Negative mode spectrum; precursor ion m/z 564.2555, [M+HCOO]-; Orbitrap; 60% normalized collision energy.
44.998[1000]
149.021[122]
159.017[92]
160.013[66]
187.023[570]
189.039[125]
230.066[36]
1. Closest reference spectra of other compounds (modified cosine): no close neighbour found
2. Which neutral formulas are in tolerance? C25H32F3N7O2 (+0.7 ppm), C22H42ClN7OS2 (-1.5 ppm), C22H36ClF6N5 (+1.8 ppm), C23H37F3N5O3P (-2.5 ppm), C27H39ClFN5S (-5.0 ppm); 110 CHNOPSFCl formulas within 5 ppm
3. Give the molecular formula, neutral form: C25H32F3N7O2
4. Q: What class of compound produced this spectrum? Organoheterocyclic compounds > Piperidines > Phenylpiperidines
5. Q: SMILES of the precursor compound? CC(=O)N1CCN(CCOc2ccc(C3CCN(C4=Nn5c(nnc5C(F)(F)F)CC4)CC3)cc2)CC1
